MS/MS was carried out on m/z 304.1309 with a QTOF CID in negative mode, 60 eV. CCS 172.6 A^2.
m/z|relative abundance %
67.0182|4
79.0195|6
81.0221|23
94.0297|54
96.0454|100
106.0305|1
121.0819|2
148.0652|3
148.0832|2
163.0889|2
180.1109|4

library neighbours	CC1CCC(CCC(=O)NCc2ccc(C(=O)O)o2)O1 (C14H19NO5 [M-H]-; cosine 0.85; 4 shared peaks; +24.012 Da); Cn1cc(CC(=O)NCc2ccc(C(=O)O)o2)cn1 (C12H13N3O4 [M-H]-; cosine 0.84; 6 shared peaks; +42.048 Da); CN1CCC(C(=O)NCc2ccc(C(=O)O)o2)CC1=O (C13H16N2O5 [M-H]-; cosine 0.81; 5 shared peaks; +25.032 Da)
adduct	[M-H]-
formula	C15H19N3O4
fragments	96.0454 C5H6NO-, 94.0297 C5H4NO-, 79.0195 C5H3O-, 67.0182 C4H3O-
rdbe	8
smiles	Cc1nn(C)c(C)c1C(C)C(=O)NCc1ccc(C(=O)O)o1
